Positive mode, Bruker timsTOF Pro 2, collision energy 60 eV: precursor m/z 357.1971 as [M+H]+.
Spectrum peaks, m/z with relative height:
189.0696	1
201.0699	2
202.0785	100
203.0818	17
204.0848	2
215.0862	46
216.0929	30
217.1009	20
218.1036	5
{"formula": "C24H24N2O", "smiles": "O=C(NC(c1ccccc1)c1cccc2ccccc12)C1CC12CCNC2"}
